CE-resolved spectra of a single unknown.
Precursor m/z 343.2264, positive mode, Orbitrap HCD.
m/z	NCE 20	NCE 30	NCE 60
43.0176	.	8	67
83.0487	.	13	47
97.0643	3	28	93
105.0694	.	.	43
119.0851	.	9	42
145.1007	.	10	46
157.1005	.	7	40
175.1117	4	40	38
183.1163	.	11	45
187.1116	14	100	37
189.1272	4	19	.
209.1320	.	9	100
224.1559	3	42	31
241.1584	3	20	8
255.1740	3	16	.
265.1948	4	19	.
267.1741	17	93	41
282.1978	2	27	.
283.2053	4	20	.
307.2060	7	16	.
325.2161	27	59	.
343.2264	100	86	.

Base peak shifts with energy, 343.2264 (C22H31O3+) first, then 209.1320 (C16H17+) at the top of the ramp.
ADDUCT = [M+H]+
FRAGMENTS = 325.2161 C22H29O2+, 307.2060 C22H27O+, 283.2053 C20H27O+, 282.1978 C20H26O+, 267.1741 C19H23O+, 265.1948 C20H25+, 255.1740 C18H23O+, 241.1584 C17H21O+
FORMULA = C22H30O3
CLASS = Steroids and steroid derivatives / Pregnane steroids
SMILES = CC(=O)C1(O)CCC2C3C=C(C)C4=CC(=O)CCC4(C)C3CCC21C
NAME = megestrol
